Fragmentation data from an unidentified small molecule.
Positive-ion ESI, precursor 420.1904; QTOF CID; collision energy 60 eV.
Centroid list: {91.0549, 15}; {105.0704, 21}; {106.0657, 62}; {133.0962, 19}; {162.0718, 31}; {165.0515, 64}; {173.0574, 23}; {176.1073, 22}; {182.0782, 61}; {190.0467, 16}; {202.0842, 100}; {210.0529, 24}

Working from [M+H]+: M = 420.1904 - 1.0073 = 419.1831 Da.
Accurate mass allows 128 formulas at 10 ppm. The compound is C22H24F3N3O2 (+2.5 ppm, 11 rings plus double bonds).
With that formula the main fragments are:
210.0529 C11H7F3N+, loss of C11H18N2O2
202.0842 C10H11F3N+, loss of C12H14N2O2
176.1073 C11H14NO+, loss of C11H11F3N2O
173.0574 C9H8F3+, loss of C13H17N3O2
165.0515 C10H7F2+, loss of C12H18FN3O2
162.0718 C10H9FN+, loss of C12H16F2N2O2
106.0657 C7H8N+, loss of C15H17F3N2O2
Fragment-to-structure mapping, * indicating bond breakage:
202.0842 *N1CCc2cccc(C(F)(F)F)c2C1
176.1073 *Cc1cccc(NC(=O)C(C)C)c1
The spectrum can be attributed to N-{[3-(2-methylpropanamido)phenyl]methyl}-8-(trifluoromethyl)-1,2,3,4-tetrahydroisoquinoline-2-carboxamide, C22H24F3N3O2, c1(C(F)(F)F)cccc2c1CN(C(=O)NCc1cccc(NC(=O)C(C)C)c1)CC2.
